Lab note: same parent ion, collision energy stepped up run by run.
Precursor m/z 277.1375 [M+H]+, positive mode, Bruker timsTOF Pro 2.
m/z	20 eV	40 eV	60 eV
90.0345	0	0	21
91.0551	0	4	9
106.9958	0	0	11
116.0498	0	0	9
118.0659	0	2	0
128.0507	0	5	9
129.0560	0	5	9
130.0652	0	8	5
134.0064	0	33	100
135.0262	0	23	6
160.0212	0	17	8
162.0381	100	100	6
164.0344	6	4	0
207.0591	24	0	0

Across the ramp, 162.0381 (C9H8NS+) is the base peak at the low end and 134.0064 (C7H4NS+) at the high end.
Fragments: 207.0591 C10H11N2OS+, 162.0381 C9H8NS+, 160.0212 C9H6NS+, 135.0262 C8H7S+, 134.0064 C7H4NS+, 106.9958 C6H3S+
Formula: C15H20N2OS
Smiles: S(c1cccc(C#N)c1)C(C)C(=O)NC(C)(C)CC
Name: 2-[(3-cyanophenyl)sulfanyl]-N-(2-methylbutan-2-yl)propanamide
